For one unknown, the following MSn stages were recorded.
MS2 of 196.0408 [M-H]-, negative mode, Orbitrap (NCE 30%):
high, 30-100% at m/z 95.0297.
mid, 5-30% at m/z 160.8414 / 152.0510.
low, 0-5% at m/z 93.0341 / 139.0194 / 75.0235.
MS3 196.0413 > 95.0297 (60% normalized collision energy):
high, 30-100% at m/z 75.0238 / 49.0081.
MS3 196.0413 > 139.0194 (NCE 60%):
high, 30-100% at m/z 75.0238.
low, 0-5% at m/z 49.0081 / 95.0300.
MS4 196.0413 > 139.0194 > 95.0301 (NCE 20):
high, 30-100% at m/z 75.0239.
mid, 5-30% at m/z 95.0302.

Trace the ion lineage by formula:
C9H7FNO3- -(C3H3NO3)-> C6H4F-
C9H7FNO3- -(C2H3NO)-> C7H4FO2- -(CO2)-> C6H4F-
Provide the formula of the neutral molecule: C9H8FNO3. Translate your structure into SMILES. N(CC(=O)O)C(=O)c1cccc(F)c1.
